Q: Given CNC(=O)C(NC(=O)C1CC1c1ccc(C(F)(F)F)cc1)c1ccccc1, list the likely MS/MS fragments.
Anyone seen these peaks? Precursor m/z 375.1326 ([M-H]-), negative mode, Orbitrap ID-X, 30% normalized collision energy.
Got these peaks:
          mz     Relative        label
--------------------------------------
    159.0430          100      C8H6F3-
    318.1127           80  C18H15F3NO-
     41.9984           31         CNO-
    172.0774           24
     70.0298           18      C3H4NO-
    185.0588           17     C10H8F3-
    298.1062           10
    104.0506            9       C7H6N-
    213.0540            9    C11H8F3O-
    145.0272            8      C7H4F3-
    187.0382            7
    188.0597            6   C10H8N2O2-
    275.1066            6
    132.0459            5      C8H6NO-
    198.0302            5    C10H5F3O-
    102.0352            4       C7H4N-
